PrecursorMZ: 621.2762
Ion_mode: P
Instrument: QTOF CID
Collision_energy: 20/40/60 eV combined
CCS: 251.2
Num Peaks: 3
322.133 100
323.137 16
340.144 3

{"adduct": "[2M+Na]+", "formula": "C17H18FN3O", "fragments": "322.133 C17H18FN3NaO+"}
